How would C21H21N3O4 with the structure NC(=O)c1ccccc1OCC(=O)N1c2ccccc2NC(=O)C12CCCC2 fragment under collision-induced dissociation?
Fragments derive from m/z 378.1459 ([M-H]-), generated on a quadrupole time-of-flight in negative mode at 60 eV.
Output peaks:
> 183.0932 1.00 C12H11N2-
> 180.0697 0.65 C12H8N2-
> 181.0774 0.51 C12H9N2-
> 117.0463 0.35 C7H5N2-
> 130.0536 0.21 C8H6N2-
> 173.1080 0.17 C11H13N2-
> 158.0485 0.13 C9H6N2O-
> 118.0297 0.12 C7H4NO-
